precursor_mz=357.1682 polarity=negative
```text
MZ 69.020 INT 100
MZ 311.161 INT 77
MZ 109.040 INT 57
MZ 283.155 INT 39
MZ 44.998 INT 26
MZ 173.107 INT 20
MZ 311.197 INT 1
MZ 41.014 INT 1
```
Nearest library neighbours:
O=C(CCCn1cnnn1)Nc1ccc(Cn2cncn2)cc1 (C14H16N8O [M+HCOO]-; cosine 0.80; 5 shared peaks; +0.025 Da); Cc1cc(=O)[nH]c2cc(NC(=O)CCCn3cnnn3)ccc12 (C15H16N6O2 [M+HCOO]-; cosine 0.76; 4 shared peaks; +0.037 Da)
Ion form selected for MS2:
[M+HCOO]-
Candidate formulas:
C16H20N6O (+0.4 ppm), C13H29O6P (-0.6 ppm), C13H21FN6O2 (-3.2 ppm), C15H24F4O2 (-4.0 ppm), C15H24N2O5 (+4.7 ppm); 16 CHNOPSFCl formulas within 5 ppm
What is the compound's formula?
C16H20N6O
What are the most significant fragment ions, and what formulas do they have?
311.161 C16H19N6O-; 69.020 CHN4-
In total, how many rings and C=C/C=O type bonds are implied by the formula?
10
Tentative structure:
CC(C)n1ccc2c(NC(=O)CCCn3cnnn3)cccc21
Instrument:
Orbitrap ID-X
Collision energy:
NCE 20
